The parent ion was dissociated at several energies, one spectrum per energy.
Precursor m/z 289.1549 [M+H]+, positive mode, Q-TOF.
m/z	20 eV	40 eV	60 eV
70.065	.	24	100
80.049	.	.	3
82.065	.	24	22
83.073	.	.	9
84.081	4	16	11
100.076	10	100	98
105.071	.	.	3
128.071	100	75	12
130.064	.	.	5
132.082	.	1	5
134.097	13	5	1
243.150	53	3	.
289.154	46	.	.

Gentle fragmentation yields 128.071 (C6H10NO2+) as the main ion, while stronger fragmentation makes 70.065 (C4H8N+) the main ion.
Formula: C16H20N2O3
Smiles: O=C(O)C1CCCN1CC(=O)N1CCc2ccccc2C1
